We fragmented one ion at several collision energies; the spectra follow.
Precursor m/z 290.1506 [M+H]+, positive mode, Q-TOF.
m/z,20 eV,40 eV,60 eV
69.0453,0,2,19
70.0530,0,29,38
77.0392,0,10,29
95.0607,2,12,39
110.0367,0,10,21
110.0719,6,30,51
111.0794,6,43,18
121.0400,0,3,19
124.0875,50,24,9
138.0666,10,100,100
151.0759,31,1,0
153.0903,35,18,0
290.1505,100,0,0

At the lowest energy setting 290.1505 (C15H20N3O3+) is the base peak; at the highest, 138.0666 (C6H8N3O+) is.
Q: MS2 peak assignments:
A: 153.0903 C9H13O2+, 151.0759 C9H11O2+, 138.0666 C6H8N3O+, 124.0875 C6H10N3+, 121.0400 C6H5N2O+, 111.0794 C7H11O+, 110.0719 C5H8N3+, 95.0607 C5H7N2+
Q: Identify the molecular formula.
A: C15H19N3O3
Q: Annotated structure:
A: CCOc1ccccc1OCC(=O)Nc1c(C)n[nH]c1C
Q: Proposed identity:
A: N-(3,5-dimethyl-1H-pyrazol-4-yl)-2-(2-ethoxyphenoxy)acetamide
